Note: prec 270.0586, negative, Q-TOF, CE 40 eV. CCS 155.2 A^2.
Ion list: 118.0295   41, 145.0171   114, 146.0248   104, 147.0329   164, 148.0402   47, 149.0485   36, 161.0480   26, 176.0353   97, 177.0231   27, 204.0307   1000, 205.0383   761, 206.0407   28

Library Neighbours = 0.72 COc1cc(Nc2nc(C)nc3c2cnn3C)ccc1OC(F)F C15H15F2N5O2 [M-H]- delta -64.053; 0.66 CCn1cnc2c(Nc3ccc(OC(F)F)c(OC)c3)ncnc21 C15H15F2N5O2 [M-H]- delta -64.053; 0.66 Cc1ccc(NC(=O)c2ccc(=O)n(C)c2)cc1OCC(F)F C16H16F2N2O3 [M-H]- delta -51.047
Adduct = [M-H]-
Neutral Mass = 271.0656
Candidate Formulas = C12H11F2NO4 (+1.0 ppm), C10H13F4NOS (+1.8 ppm), C8H16ClFN3O2P (+2.2 ppm); 30 CHNOPSFCl formulas within 10 ppm
Formula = C12H11F2NO4
Precursor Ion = C12H10F2NO4-
Fragments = 205.0383 C10H7NO4-; 204.0307 C10H6NO4-; 176.0353 C9H6NO3-
Smiles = COC(=O)c1cc2c(OC(F)F)c(OC)ccc2[nH]1
Name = methyl 4-(difluoromethoxy)-5-methoxy-1H-indole-2-carboxylate
